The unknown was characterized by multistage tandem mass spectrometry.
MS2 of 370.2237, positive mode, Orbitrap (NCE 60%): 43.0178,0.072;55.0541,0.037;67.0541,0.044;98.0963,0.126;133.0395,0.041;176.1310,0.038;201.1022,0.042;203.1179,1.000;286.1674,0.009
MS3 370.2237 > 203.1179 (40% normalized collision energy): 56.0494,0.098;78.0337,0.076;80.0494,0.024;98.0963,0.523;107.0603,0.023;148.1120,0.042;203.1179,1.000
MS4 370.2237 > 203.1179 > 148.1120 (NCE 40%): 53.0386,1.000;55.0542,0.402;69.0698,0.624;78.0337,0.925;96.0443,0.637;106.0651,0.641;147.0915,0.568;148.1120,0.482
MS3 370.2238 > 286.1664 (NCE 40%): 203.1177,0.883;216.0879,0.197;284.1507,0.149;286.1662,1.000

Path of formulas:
C20H28N5O2+ -(C8H13N3O)-> C12H15N2O+ -(C2HNO)-> C10H14N+
C20H28N5O2+ -(C5H8O)-> C15H20N5O+
Adduct:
[M+H]+
Best-fit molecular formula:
C20H27N5O2
Which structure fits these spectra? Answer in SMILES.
CC1CCN(c2ccc(C(=O)Nc3cnn(CC4CCCO4)c3)cn2)CC1
